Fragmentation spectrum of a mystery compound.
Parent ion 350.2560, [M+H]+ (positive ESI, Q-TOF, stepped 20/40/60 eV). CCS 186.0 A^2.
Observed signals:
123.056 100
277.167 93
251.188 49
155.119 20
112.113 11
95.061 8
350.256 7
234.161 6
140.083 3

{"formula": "C18H31N5O2", "smiles": "c1(CC)nc(C(=O)N2CCCC(C(C)NC(=O)NC(C)(C)C)C2)c[nH]1", "name": "3-tert-butyl-1-{1-[1-(2-ethyl-1H-imidazole-4-carbonyl)piperidin-3-yl]ethyl}urea"}
